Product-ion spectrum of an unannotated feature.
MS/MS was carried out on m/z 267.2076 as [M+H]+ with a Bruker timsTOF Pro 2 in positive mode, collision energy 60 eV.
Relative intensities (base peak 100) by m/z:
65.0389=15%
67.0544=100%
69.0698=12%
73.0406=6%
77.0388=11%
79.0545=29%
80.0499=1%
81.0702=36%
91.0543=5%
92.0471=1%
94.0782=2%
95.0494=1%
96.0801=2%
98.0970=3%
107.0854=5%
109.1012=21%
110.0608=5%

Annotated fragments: 109.1012 C8H13+, 81.0702 C6H9+, 79.0545 C6H7+, 77.0388 C6H5+, 73.0406 C2H5N2O+, 69.0698 C5H9+, 67.0544 C5H7+, 65.0389 C5H5+
The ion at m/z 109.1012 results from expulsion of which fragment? C7H14N2O2
Formula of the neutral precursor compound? C15H26N2O2
Which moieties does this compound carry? alcohol, urea
Any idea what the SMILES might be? CC(C)(O)C1CN(C(=O)NC2CCCC3(CC3)C2)C1
